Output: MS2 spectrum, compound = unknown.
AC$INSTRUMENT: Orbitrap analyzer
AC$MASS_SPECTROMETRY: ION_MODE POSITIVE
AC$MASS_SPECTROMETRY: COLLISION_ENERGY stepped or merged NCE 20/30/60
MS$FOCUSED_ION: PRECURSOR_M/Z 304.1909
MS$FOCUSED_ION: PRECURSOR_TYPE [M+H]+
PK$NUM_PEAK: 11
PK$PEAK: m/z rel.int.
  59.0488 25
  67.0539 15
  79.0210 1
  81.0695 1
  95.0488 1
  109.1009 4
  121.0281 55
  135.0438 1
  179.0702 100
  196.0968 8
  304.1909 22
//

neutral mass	303.1834
precursor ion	C18H26NO3+
fragments	196.0968 C10H14NO3+; 179.0702 C10H11O3+; 121.0281 C7H5O2+; 67.0539 C5H7+; 59.0488 C3H7O+
formula	C18H25NO3
rdbe	7
groups	amide, methoxy, benzene ring
smiles	COCCOc1ccc(C(=O)NCCC2=CCCCC2)cc1
